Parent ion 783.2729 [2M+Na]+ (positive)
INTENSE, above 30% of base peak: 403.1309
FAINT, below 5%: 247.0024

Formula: C18H22ClFN4O2
Instrument: Bruker timsTOF Pro 2
Collision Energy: 60 eV
Ccs: 281.4
